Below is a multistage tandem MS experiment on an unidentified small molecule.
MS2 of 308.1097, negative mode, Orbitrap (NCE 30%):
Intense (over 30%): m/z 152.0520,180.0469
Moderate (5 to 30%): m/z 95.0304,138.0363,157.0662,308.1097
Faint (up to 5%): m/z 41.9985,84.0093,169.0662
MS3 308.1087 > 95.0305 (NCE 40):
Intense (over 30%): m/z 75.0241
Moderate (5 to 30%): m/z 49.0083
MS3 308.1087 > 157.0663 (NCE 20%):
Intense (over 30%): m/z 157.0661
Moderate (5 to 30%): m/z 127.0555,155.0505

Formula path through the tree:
C19H15FNO2- -(C13H11NO2)-> C6H4F-
C19H15FNO2- -(C8H6FNO)-> C11H9O-
adduct: [M-H]-
formula: C19H16FNO2
smiles: O=C(NCC(O)c1cccc2ccccc12)c1cccc(F)c1
